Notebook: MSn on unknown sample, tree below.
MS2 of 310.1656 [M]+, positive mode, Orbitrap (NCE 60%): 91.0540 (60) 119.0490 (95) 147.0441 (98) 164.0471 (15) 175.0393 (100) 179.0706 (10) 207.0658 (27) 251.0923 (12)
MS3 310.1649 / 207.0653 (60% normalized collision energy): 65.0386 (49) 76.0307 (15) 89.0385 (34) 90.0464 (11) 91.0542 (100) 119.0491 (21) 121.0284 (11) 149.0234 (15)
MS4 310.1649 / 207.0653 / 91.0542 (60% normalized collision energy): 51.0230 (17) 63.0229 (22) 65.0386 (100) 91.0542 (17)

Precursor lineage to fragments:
C16H24NO5+, minus C5H13NO gives C11H11O4+, minus C4H4O4 gives C7H7+
Q: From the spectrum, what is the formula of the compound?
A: C16H24NO5+
Q: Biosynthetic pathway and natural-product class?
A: Shikimates and Phenylpropanoids; Phenylpropanoids (C6-C3)
Q: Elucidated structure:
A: COc1cc(C=CC(=O)OCC[N+](C)(C)C)cc(OC)c1O
Q: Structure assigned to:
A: sinapine iodide
Q: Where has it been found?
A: Arabidopsis thaliana, Brassica napus, Isatis quadrialata, Brassica rapa and 4 more
